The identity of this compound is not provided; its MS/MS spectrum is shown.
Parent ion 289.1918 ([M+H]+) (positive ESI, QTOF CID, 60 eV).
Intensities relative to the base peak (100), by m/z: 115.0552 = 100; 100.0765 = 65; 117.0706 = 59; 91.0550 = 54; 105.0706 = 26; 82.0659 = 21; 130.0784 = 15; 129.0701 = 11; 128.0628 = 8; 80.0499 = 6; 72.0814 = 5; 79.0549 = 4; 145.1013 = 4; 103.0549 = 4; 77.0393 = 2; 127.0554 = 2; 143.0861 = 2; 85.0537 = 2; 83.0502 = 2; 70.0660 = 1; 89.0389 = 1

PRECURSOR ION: C17H25N2O2+
FORMULA: C17H24N2O2
RDBE: 7
NAME: (2R,3S)-2-methyl-N-{[1-(2-methylphenyl)cyclopropyl]methyl}morpholine-3-carboxamide
SMILES: Cc1ccccc1C1(CNC(=O)C2NCCOC2C)CC1
